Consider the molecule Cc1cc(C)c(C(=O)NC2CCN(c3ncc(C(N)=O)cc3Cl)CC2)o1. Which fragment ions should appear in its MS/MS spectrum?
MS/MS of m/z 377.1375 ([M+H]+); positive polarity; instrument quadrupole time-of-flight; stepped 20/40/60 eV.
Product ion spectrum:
strong (>30%): 123.045 184.028 238.075 377.139
medium (5-30%): 167.001 210.043 281.080 360.112
CCS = 191.9
